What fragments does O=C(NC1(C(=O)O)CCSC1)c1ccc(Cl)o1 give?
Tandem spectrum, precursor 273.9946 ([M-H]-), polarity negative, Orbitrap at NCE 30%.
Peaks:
- abundant (over 30%): 148.0401 [C8H6NO2-],184.0167 [C8H7ClNO2-]
- less abundant (5 to 30%): 65.0028 [C4HO-]
- low abundance (up to 5%): 100.9797 [C4H2ClO-]
